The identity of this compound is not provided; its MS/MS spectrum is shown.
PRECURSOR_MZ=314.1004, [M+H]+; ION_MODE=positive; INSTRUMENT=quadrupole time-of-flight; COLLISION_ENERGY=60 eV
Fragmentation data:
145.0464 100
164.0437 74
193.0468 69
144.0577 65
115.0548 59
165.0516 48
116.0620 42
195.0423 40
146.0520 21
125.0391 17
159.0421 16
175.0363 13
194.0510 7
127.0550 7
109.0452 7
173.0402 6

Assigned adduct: [M+H]+. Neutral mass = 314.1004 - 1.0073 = 313.0931 Da.
Elemental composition C15H14F3NO3 (+1.7 ppm, RDBE 8), picked from 53 formulas within 10 ppm.
Fragment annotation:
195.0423 C11H6F3+, loss of C4H9NO3
165.0516 C10H7F2+, loss of C5H8FNO3
164.0437 C10H6F2+, loss of C5H9FNO3
159.0421 C8H6F3+, loss of C7H9NO3
125.0391 C10H5+, loss of C5H10F3NO3
116.0620 C9H8+, loss of C6H7F3NO3
115.0548 C9H7+, loss of C6H8F3NO3
These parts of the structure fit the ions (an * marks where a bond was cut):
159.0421 *C(*)c1ccccc1C(F)(F)F
116.0620 *c1ccccc1C1CC1*
115.0548 *c1ccccc1C1CC1*
Formula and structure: C15H14F3NO3; C1C(C(=O)NC2(C(=O)O)CC2)C1c1ccccc1C(F)(F)F
